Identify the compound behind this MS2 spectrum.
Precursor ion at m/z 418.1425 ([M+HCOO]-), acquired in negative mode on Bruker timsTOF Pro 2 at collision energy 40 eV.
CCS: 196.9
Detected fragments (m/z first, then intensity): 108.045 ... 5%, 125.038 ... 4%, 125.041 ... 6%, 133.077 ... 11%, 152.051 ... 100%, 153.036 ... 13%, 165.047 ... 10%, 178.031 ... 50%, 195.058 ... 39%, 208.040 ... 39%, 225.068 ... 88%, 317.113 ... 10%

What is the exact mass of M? 373.1438
Precursor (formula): C20H21FN3O6-
Exercise: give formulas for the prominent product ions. 225.068 C10H10FN2O3-; 178.031 C9H5FNO2-; 152.051 C8H7FNO-
Assign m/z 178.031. C9H5FNO2-
Anyone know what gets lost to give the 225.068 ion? C10H11NO3
Based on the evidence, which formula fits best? C19H20FN3O4
RDBE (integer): 11
Structural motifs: urea; benzene ring; pyridine; aryl fluoride
Suggested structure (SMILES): O=C(NCc1cc(F)cc2c1OCOC2)NC1CCOC1c1ccncc1
